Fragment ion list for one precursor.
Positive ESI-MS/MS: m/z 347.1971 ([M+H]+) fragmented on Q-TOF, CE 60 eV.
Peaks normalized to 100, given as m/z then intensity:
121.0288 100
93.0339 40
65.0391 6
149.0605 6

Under [M+H]+, neutral M equals 347.1971 - 1.0073 = 346.1898 Da.
Accurate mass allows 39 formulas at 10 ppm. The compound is C19H26N2O4 (+1.6 ppm, 8 rings plus double bonds).
Annotated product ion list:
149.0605 C9H9O2+, loss of C10H18N2O2
121.0288 C7H5O2+, loss of C12H22N2O2
93.0339 C6H5O+, loss of C13H22N2O3
65.0391 C5H5+, loss of C14H22N2O4
Annotated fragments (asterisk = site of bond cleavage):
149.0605 *C(=O)c1ccc(OCC)cc1
121.0288 *Oc1ccc(C(*)=O)cc1
93.0339 *Oc1ccc(*)cc1
The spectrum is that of (2R)-N-[1-(4-ethoxybenzoyl)piperidin-4-yl]oxolane-2-carboxamide, C19H26N2O4, SMILES C1CC(NC(=O)C2CCCO2)CCN1C(=O)c1ccc(OCC)cc1.
